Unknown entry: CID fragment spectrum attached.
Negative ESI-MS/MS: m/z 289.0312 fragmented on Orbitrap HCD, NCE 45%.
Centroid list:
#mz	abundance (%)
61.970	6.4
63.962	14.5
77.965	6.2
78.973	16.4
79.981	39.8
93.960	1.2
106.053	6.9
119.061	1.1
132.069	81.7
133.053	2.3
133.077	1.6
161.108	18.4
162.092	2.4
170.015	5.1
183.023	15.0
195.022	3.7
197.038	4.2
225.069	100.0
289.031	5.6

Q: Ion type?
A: [M-H]-
Q: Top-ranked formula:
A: C10H14N2O4S2
Q: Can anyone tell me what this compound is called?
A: sultiame
Q: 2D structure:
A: NS(=O)(=O)c1ccc(N2CCCCS2(=O)=O)cc1
